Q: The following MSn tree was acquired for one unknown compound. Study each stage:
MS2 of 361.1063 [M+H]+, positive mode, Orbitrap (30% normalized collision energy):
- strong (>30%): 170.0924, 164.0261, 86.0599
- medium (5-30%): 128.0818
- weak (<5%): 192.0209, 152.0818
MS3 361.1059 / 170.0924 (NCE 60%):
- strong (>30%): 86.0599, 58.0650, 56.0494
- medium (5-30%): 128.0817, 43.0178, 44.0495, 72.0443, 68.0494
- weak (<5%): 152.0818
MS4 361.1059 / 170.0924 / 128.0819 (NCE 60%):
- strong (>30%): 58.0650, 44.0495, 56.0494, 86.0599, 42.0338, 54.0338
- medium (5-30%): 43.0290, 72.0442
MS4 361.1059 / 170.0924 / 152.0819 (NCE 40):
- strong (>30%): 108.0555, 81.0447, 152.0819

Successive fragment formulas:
C17H18ClN4O3+, minus C10H6ClNO gives C7H12N3O2+, minus C2H2O gives C5H10N3O+
C17H18ClN4O3+, minus C10H6ClNO gives C7H12N3O2+, minus H2O gives C7H10N3O+
FORMULA	C17H17ClN4O3
SMILES	c1(Cl)ccc2[nH]cc(CC(=O)N3CCOC(c4noc(C)n4)C3)c2c1
